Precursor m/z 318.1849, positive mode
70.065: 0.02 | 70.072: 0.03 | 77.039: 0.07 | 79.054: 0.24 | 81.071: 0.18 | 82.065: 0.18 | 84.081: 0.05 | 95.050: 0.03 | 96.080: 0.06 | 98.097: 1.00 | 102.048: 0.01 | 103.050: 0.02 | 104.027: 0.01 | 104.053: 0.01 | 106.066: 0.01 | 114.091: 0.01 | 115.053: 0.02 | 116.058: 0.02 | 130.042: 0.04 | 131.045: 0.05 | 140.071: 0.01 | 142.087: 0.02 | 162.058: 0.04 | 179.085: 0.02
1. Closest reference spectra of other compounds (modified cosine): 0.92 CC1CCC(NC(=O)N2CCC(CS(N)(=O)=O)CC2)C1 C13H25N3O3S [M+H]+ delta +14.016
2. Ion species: [M+H]+
3. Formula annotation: C14H27N3O3S
4. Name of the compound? N-[(3-methylcyclopentyl)methyl]-4-(sulfamoylmethyl)piperidine-1-carboxamide
5. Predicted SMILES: C1C(C)CCC1CNC(=O)N1CCC(CS(N)(=O)=O)CC1
6. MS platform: Bruker timsTOF Pro 2
7. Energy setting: 60 eV
8. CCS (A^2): 175.4
